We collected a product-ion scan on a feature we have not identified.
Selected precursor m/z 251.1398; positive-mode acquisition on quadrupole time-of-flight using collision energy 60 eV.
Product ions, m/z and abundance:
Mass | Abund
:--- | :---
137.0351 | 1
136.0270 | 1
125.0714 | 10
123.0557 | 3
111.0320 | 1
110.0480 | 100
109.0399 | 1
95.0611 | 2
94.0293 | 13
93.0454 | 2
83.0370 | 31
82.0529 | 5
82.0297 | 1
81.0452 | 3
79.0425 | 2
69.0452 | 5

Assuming [M+H]+, subtracting the adduct gives 251.1398 - 1.0073 = 250.1325 Da for the neutral.
Mass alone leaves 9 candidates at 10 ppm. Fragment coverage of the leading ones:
C13H18N2O3 +3.1 ppm, 100%
C11H23O4P -3.5 ppm, 67%
C8H19ClN6O +6.5 ppm, 79%
C11H15FN6 -6.8 ppm, 97%
C7H19N6O2P +7.2 ppm, 89%
Explained-intensity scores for C13H18N2O3 and C11H15FN6 are indistinguishable; the molecular formula is C13H18N2O3 (+3.1 ppm, RDBE 6).
Interpreting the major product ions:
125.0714 C6H9N2O+, loss of C7H10O2
110.0480 C5H6N2O+, loss of C8H13O2
94.0293 C5H4NO+, loss of C8H15NO2
83.0370 C4H5NO+, loss of C9H14NO2
82.0529 C4H6N2+, loss of C9H13O3
81.0452 C4H5N2+, loss of C9H14O3
The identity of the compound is COc1ccncc1NC(=O)CCC1CCOC1, formula C13H18N2O3.
Isomers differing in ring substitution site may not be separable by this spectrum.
